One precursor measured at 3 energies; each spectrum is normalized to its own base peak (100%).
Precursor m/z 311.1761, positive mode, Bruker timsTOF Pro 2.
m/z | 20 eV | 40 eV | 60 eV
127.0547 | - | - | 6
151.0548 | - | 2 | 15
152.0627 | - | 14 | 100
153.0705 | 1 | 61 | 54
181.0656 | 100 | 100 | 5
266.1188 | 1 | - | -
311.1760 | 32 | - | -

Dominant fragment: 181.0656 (C13H9O+) at low energy, 152.0627 (C12H8+) at high energy.
1. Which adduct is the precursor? [M+H]+
2. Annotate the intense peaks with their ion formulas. 181.0656 C13H9O+, 153.0705 C12H9+, 152.0627 C12H8+, 151.0548 C12H7+
3. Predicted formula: C19H22N2O2
4. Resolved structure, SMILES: CN(C)C1CN(C(=O)c2ccccc2-c2ccccc2)CC1O
